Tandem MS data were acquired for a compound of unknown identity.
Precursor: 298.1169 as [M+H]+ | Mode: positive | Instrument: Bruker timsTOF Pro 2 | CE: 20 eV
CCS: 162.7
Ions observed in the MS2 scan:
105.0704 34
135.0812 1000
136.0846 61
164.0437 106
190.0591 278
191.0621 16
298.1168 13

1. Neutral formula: C14H14F3N3O
2. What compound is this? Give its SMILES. COc1ccccc1C(C)Nc1nccc(C(F)(F)F)n1
